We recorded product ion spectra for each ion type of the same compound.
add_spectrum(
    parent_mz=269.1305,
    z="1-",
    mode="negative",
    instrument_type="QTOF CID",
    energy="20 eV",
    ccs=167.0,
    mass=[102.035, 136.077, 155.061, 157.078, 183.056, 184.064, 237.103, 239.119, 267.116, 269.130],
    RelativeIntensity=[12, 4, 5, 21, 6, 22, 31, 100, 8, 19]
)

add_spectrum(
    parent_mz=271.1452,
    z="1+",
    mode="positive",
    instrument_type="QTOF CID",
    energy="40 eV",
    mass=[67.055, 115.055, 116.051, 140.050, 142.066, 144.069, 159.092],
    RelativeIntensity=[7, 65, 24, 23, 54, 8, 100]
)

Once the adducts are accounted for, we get 270.1378 from 269.1305 as [M-H]-, 270.1379 from 271.1452 as [M+H]+.
formula	C16H18N2O2
fragments	from the [M+H]+ precursor, 159.092 C10H11N2+; 142.066 C10H8N+; 140.050 C10H6N+; 116.051 C8H6N+; 115.055 C9H7+
smiles	N#Cc1cccc(C2(NC(=O)CCC3CCO3)CC2)c1
name	N-[1-(3-cyanophenyl)cyclopropyl]-3-(oxetan-2-yl)propanamide
